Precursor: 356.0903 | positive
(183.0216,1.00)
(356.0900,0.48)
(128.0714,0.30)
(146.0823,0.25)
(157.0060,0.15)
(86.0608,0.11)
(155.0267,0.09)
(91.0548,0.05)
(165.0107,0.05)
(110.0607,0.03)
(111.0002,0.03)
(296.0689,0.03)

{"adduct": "[M+H]+", "candidate_formulas": "C16H18ClNO6 (+2.1 ppm), C12H22ClF4NS2 (+3.4 ppm), C17H19ClFNO2S (+6.0 ppm); 112 CHNOPSFCl formulas within 10 ppm", "formula": "C16H18ClNO6", "precursor_ion": "C16H19ClNO6+", "fragments": "183.0216 C9H8ClO2+, 157.0060 C7H6ClO2+, 146.0823 C6H12NO3+, 128.0714 C6H10NO2+, 86.0608 C4H8NO+", "smiles": "O=C(O)CC1CN(C(=O)Cc2cc(Cl)c3c(c2)OCCO3)CCO1", "instrument": "Bruker timsTOF Pro 2", "collision_energy": "stepped 20/40/60 eV", "ccs": "183.6"}
